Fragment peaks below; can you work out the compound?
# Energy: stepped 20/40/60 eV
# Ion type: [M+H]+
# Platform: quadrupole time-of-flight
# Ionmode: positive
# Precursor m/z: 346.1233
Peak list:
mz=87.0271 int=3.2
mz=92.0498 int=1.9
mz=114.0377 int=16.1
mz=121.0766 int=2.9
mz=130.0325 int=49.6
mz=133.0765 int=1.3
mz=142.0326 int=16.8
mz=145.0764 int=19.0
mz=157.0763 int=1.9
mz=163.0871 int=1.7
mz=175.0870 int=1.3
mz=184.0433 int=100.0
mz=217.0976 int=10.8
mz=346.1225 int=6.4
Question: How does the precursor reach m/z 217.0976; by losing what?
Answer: C5H7NOS
Question: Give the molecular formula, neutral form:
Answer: C17H19N3O3S
Question: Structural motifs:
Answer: amide, lactam, benzene ring, thiazole
Question: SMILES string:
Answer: O=c1sc(C)c(C)n1CCC(=O)N1CCC(=O)Nc2ccccc21
